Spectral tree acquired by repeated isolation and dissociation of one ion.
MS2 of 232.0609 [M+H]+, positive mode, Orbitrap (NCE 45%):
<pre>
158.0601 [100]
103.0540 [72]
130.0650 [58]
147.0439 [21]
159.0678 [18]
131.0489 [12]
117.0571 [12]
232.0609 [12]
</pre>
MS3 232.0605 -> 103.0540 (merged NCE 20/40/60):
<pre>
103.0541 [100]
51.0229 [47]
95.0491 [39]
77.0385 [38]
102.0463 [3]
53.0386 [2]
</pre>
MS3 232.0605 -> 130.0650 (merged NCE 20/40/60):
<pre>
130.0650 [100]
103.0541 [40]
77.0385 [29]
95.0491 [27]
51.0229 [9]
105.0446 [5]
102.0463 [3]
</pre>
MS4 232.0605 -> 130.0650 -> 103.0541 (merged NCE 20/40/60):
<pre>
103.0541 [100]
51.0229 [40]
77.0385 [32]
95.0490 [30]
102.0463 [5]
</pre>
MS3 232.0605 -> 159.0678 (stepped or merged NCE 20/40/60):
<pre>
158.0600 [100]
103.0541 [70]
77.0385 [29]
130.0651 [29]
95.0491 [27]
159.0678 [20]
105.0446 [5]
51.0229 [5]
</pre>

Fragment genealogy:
C12H10NO4+ -(C4H3NO4)-> C8H7+
C12H10NO4+ -(C3H2O4)-> C9H8N+ -(CHN)-> C8H7+
C12H10NO4+ -(C2HO3)-> C10H9NO+
What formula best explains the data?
C12H9NO4
Report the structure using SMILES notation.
C1Cc2cc(-c3cc(C(=O)O)no3)ccc2O1
